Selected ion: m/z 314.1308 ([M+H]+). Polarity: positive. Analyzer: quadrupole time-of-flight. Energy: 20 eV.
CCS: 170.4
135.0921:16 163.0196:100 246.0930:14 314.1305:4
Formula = C17H16FN3O2
Precursor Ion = C17H17FN3O2+
Fragments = 246.0930 C14H13FNO2+, 163.0196 C9H4FO2+, 135.0921 C8H11N2+
Groups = amide; benzene ring; piperidine; furan; pyrazole; aryl fluoride
Smiles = O=C(c1ccc(F)c2occc12)N1CCCCC1c1cn[nH]c1
